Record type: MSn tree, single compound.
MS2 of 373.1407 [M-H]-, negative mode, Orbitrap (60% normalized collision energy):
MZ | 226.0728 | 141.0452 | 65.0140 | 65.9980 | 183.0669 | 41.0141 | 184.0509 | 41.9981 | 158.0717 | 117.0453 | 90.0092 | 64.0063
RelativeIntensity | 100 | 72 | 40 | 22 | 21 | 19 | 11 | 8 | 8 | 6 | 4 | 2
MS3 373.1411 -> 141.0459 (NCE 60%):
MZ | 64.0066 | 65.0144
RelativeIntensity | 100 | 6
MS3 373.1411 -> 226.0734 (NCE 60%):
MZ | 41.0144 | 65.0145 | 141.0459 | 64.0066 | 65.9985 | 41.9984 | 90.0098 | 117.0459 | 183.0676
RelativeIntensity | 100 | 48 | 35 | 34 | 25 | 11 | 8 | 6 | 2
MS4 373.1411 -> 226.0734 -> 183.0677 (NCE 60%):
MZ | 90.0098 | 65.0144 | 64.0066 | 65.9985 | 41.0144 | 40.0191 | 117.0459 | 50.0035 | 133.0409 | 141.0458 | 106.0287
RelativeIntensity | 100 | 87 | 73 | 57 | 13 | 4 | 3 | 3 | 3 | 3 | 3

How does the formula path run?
C20H17N6O2- -(C9H9NO)-> C11H8N5O- -(CHNO)-> C10H7N4-
Formula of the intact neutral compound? C20H18N6O2. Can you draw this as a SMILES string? NC(=O)CC(Nc1nc2c(cnn2-c2ccccc2)c(=O)[nH]1)c1ccccc1.
